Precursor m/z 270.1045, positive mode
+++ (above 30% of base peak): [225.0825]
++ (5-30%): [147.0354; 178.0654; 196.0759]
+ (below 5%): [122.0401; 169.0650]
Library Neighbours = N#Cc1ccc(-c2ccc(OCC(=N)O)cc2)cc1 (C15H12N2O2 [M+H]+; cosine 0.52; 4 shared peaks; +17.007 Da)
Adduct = [M+H]+
Formula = C15H12FN3O
Smiles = NC1N=C(c2ccccc2)c2cccc(F)c2NC1=O
Instrument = Orbitrap ID-X
Collision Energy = NCE 60
